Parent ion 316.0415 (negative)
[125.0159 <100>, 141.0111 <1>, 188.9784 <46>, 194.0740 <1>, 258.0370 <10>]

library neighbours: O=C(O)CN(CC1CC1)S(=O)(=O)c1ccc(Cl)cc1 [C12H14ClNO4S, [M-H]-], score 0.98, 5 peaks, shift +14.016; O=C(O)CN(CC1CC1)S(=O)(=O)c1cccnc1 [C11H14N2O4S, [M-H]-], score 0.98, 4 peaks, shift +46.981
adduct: [M-H]-
neutral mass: 317.0489
formula: C13H16ClNO4S
name: 2-[N-(cyclopropylmethyl)-4-chloro-2-methylbenzenesulfonamido]acetic acid
smiles: Cc1cc(Cl)ccc1S(=O)(=O)N(CC(=O)O)CC1CC1
instrument: Bruker timsTOF Pro 2
collision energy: 40 eV
ccs: 170.0
